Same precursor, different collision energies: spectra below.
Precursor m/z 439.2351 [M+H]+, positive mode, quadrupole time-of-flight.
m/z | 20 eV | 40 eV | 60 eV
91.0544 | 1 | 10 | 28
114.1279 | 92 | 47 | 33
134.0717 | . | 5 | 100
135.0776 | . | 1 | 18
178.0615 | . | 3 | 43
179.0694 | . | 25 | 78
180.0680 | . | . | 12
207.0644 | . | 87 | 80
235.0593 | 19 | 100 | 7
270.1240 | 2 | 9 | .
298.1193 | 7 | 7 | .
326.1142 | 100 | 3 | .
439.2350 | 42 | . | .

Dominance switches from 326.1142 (C17H16N3O4+) to 134.0717 (C7H8N3+) across the collision energy range.
Major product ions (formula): 326.1142 C17H16N3O4+; 178.0615 C8H8N3O2+; 134.0717 C7H8N3+; 114.1279 C7H16N+; 91.0544 C7H7+
MolecularFormula: C24H30N4O4
Can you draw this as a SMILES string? CC1CCCC(C)N1C(=O)Cn1nc2c(cc1=O)CN(C(=O)OCc1ccccc1)CC2
